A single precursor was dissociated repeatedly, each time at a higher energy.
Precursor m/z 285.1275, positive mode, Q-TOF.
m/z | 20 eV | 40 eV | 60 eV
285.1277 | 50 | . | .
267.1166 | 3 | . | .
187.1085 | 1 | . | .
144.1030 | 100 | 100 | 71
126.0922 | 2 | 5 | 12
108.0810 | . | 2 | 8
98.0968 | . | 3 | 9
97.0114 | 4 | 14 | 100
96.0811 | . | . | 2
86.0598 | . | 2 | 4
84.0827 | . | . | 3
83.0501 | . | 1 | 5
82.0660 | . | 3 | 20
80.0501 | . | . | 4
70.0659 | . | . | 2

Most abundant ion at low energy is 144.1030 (C7H14NO2+); at high energy it is 97.0114 (C5H5S+).
{"adduct": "[M+H]+", "fragments": "144.1030 C7H14NO2+; 126.0922 C7H12NO+; 97.0114 C5H5S+; 82.0660 C5H8N+", "formula": "C13H20N2O3S", "smiles": "CC(C(=O)NCc1cccs1)N1CC(O)CC1CO", "name": "2-[(2S,4S)-4-hydroxy-2-(hydroxymethyl)pyrrolidin-1-yl]-N-[(thiophen-2-yl)methyl]propanamide"}
